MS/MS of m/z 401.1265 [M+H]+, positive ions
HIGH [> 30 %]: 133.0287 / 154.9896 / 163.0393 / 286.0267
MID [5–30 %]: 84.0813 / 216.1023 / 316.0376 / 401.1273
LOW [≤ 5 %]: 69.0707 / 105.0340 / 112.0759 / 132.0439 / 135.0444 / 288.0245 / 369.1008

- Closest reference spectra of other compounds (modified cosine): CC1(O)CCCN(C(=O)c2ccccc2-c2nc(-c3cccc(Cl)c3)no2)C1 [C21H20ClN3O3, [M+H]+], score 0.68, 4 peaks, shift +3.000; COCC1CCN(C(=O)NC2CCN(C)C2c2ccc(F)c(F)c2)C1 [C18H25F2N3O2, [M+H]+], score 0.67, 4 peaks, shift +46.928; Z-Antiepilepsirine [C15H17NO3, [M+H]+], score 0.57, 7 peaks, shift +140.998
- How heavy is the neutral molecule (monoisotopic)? 400.1190
- Anyone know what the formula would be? C21H21ClN2O4
- Is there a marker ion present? 84.0813 = tetrahydropyridinium (piperidine type)
- Predicted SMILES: COC(=O)c1cccc(C(=O)Nc2ccc(C(=O)N3CCCCC3)c(Cl)c2)c1
- Which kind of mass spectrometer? Bruker timsTOF Pro 2
- CE: 40 eV
- CCS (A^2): 195.0
